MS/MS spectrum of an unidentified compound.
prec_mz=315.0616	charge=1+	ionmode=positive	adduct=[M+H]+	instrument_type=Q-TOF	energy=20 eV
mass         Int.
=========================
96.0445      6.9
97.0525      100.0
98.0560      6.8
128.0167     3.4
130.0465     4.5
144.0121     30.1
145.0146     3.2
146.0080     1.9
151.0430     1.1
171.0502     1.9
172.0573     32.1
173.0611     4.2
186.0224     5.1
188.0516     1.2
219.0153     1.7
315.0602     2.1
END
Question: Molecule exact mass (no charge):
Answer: 314.0537
Question: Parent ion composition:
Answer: C13H13F2N2O3S+
Question: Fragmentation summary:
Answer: 186.0224 C7H8NO3S+; 172.0573 C8H8F2NO+; 130.0465 C6H6F2N+; 97.0525 C5H7NO+; 96.0445 C5H6NO+
Question: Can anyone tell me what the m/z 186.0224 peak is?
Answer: C7H8NO3S+
Question: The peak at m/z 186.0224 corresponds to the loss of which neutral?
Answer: C6H5F2N
Question: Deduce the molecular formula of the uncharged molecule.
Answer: C13H12F2N2O3S
Question: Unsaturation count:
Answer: 8
Question: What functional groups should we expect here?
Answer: amide, benzene ring, aryl fluoride
Question: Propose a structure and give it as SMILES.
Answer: Cc1cc(CS(=O)CC(=O)Nc2ccc(F)cc2F)on1
Question: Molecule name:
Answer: N-(2,4-difluorophenyl)-2-[(3-methyl-1,2-oxazol-5-yl)methanesulfinyl]acetamide
